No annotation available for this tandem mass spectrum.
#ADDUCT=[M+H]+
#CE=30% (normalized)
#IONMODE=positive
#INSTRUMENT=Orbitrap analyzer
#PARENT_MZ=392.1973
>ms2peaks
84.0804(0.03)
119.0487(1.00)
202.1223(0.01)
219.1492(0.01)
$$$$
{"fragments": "119.0487 C8H7O+, 84.0804 C5H10N+", "diagnostic_ions": "84.0804 = tetrahydropyridinium (piperidine type)", "formula": "C23H25N3O3", "groups": "amide; lactam; benzene ring; piperidine", "smiles": "Cc1ccc(C(=O)N2CCC(NC(=O)Cc3ccc4c(c3)NC(=O)C4)CC2)cc1"}
